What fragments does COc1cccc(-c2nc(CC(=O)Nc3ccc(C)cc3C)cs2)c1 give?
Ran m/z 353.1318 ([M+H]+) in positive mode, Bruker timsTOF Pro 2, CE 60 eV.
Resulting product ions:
- 204.0483|18 [C11H10NOS+]
- 189.0248|5 [C10H7NOS+]
- 161.0297|3 [C9H7NS+]
- 160.0766|4 [C10H10NO+]
- 134.0607|100 [C8H8NO+]
- 122.0968|9 [C8H12N+]
- 120.0814|3 [C8H10N+]
- 119.0371|6
- 107.0731|10 [C7H9N+]
- 107.0496|2 [C7H7O+]
- 106.0652|2 [C7H8N+]
- 105.0702|7 [C8H9+]
- 79.0540|2 [C6H7+]
- 77.0385|6 [C6H5+]
- 70.9950|65
Collision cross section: 190.0
